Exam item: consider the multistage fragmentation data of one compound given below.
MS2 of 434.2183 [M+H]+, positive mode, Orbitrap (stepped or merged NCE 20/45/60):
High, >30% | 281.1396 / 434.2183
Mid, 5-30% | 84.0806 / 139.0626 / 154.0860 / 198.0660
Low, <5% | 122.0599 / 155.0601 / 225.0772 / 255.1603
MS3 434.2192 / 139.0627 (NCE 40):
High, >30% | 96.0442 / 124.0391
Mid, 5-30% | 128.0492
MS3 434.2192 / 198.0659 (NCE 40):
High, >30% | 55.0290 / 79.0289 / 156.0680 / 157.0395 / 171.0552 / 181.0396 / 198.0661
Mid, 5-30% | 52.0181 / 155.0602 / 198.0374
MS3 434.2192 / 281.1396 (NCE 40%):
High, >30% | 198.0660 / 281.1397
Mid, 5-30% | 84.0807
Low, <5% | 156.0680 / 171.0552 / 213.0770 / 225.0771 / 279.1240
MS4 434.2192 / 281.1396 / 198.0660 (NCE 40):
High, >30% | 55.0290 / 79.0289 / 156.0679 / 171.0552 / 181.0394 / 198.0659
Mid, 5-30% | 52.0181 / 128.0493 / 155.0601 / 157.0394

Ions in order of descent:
C24H28N5O3+, minus C17H19N4O gives C7H9NO2+
C24H28N5O3+, minus C13H20N2O2 gives C11H8N3O+
C24H28N5O3+, minus C8H11NO2 gives C16H17N4O+, minus C5H9N gives C11H8N3O+
Question: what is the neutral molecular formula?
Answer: C24H27N5O3
Question: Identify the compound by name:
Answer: 3-(2,4-DIMETHOXYPHENYL)-1-{3-[6-(PIPERIDIN-1-YL)PYRIDAZIN-3-YL]PHENYL}UREA
Question: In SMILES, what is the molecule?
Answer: c1ccc(-c2ccc(N3CCCCC3)nn2)cc1NC(=O)Nc1ccc(OC)cc1OC
